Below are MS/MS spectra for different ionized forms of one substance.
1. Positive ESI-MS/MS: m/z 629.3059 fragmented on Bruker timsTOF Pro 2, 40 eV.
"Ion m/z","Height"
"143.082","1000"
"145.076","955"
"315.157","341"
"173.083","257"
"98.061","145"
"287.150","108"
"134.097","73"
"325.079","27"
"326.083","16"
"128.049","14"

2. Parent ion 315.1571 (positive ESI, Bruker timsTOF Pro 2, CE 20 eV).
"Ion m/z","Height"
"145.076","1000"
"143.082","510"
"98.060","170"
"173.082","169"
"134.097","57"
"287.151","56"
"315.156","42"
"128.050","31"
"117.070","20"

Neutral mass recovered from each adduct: 314.1493 from 629.3059 as [2M+H]+; 314.1498 from 315.1571 as [M+H]+.
Which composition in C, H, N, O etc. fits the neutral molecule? C15H18N6O2
Annotated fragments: from the [2M+H]+ precursor, 315.157 C15H19N6O2+; 173.083 C9H9N4+; 145.076 C9H9N2+; 143.082 C6H11N2O2+; 98.061 C5H8NO+
Structure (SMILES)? CC(NC(=O)C1CCCC(=O)N1)c1ccc(-c2nn[nH]n2)cc1
